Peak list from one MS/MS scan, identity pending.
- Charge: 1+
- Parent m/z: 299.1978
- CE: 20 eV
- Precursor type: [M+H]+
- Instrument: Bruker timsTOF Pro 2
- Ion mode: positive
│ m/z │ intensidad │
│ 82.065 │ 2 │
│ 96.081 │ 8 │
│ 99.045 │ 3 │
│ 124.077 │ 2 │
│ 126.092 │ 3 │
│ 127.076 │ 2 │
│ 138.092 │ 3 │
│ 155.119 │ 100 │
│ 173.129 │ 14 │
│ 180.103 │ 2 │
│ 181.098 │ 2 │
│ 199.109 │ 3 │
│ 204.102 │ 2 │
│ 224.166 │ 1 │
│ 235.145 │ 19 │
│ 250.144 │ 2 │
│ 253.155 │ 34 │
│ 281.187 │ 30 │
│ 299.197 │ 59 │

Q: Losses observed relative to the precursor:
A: H2O (water) to 281.187, C2H6O (ethanol) to 253.155
Q: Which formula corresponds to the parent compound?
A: C15H26N2O4
Q: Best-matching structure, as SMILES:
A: CCOC1CC(C(=O)N2CCCC(O)(CC(=O)NC)C2)C1
Q: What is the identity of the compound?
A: 2-[1-(3-ethoxycyclobutanecarbonyl)-3-hydroxypiperidin-3-yl]-N-methylacetamide
